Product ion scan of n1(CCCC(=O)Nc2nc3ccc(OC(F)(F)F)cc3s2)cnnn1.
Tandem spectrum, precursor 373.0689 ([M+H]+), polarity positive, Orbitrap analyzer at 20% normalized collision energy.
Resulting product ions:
56.0493 (3), 69.0332 (2), 83.0600 (4), 86.0597 (8), 111.0550 (11), 139.0611 (2), 235.0146 (35), 260.0095 (24), 260.9936 (7), 302.0569 (40), 303.0410 (100), 373.0688 (3)
